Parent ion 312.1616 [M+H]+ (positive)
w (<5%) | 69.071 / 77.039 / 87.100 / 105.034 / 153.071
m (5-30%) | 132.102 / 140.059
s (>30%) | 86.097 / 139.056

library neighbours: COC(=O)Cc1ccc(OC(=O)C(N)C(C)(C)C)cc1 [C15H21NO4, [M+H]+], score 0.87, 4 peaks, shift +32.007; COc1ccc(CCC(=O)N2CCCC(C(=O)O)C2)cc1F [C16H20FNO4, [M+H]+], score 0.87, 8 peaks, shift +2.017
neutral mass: 311.1533
formula: C16H22FNO4
precursor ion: C16H23FNO4+
fragments: 153.071 C9H10FO+, 139.056 C8H8FO+, 132.102 C6H14NO2+, 86.097 C5H12N+
smiles: O(C)c1ccc(CCC(=O)NC(C)(C(=O)O)C(C)C)cc1F
instrument: Bruker timsTOF Pro 2
collision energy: 40 eV
ccs: 167.3
